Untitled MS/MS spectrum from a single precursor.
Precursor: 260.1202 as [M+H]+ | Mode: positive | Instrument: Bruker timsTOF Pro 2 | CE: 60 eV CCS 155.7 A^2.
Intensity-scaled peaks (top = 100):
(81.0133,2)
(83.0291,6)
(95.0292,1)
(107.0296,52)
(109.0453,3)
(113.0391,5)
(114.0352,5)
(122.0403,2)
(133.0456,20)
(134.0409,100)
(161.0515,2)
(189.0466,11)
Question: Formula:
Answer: C14H14FN3O
Question: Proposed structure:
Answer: n1[nH]c(C(=O)N2CCCC2)cc1-c1ccccc1F
